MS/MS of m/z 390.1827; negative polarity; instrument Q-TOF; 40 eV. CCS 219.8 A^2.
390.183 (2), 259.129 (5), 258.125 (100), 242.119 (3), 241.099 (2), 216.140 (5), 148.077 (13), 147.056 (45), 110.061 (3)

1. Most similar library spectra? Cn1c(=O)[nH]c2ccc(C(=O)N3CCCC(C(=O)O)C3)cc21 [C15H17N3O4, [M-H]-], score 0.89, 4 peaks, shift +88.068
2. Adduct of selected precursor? [M-H]-
3. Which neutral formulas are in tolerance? C15H27ClFN7O2 (+0.2 ppm), C23H25N3O3 (+1.0 ppm), C14H31ClFN3O6 (+3.7 ppm), C18H23F2N7O (-8.3 ppm), C20H26F5NO (-8.9 ppm); 78 CHNOPSFCl formulas within 10 ppm
4. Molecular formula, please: C23H25N3O3
5. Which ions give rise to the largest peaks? 258.125 C14H16N3O2-, 216.140 C14H18NO-, 148.077 C9H10NO-, 147.056 C8H7N2O-
6. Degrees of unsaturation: 13
7. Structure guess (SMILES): Cc1nc2ccc(NC(=O)C3CCN(C(=O)CCc4ccccc4)CC3)cc2o1
